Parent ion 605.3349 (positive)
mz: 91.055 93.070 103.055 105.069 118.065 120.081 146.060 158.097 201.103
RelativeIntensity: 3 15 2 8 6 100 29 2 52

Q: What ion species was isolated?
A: [2M+H]+
Q: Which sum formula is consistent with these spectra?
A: C17H22N2O3
Q: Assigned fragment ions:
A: 201.103 C12H13N2O+; 146.060 C9H8NO+; 120.081 C8H10N+; 105.069 C8H9+; 93.070 C7H9+
Q: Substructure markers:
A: 91.055 = benzyl/tropylium
Q: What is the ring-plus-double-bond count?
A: 8
Q: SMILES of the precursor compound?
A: C(#C)CNC(=O)NCc1ccc(COC2CCOCC2)cc1
Q: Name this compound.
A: 1-({4-[(oxan-4-yloxy)methyl]phenyl}methyl)-3-(prop-2-yn-1-yl)urea
Q: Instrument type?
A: Bruker timsTOF Pro 2
Q: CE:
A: 60 eV
Q: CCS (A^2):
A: 242.2
